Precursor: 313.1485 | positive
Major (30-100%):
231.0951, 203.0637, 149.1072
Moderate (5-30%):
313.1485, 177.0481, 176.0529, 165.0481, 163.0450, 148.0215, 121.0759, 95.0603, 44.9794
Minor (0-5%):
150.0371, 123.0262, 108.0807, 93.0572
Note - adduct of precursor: [M+H]+
Neutral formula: C17H20N4S
Substructure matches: benzene ring; piperidine; pyrazole; thiazole
Proposed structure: Cc1cccc2sc(N3CCCCC3c3cnn(C)c3)nc12
Which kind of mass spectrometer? Orbitrap ID-X, MSn scans merged into one pseudo-MS2
Collision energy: merged NCE 20/30/40/60
